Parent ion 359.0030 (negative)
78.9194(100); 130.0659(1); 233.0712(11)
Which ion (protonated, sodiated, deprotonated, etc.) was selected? [M-H]-. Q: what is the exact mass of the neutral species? 360.0110. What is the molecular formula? C16H13BrN2O3. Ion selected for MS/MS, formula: C16H12BrN2O3-. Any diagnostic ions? 78.9194 = bromide. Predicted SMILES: O=C(O)C1Cc2ccccc2CN1C(=O)c1cncc(Br)c1. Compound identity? 2-(5-bromopyridine-3-carbonyl)-1,2,3,4-tetrahydroisoquinoline-3-carboxylic acid. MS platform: Bruker timsTOF Pro 2. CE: 60 eV. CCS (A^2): 175.9.
